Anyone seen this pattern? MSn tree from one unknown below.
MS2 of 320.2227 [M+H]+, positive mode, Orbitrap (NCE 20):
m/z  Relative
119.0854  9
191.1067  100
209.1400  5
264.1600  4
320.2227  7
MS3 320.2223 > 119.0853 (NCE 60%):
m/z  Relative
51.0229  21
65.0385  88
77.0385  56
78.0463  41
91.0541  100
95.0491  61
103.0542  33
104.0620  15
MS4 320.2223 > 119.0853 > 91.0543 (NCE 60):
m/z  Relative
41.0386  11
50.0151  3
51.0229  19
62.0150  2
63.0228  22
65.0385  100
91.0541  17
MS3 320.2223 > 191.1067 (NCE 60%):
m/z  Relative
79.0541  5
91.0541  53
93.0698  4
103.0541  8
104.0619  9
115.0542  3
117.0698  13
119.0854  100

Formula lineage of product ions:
C19H30NO3+ -(C10H19NO3)-> C9H11+ -(C2H4)-> C7H7+
C19H30NO3+ -(C7H15NO)-> C12H15O2+
Formula: C19H29NO3
Smiles: Cc1cc(C2OCCO2)c(C)cc1CNC1CCOC(C)(C)C1
